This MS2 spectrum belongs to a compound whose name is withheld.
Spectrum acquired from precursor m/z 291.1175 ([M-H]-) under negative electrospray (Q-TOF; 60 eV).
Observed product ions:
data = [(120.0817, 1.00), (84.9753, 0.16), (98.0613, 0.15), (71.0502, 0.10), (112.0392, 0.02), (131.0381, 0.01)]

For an [M-H]- ion, the uncharged species has mass 291.1175 + 1.0073 = 292.1248 Da.
Accurate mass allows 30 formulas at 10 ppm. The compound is C15H20N2O2S (+0.8 ppm, 7 rings plus double bonds).
What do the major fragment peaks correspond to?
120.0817 C8H10N-, loss of C7H9NO2S
98.0613 C5H8NO-, loss of C10H11NOS
84.9753 C3HOS-, loss of C12H18N2O
71.0502 C4H7O-, loss of C11H12N2OS
Candidate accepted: c1(NC(=O)C2CSCN2C(=O)CC)ccc(C)cc1C, C15H20N2O2S.
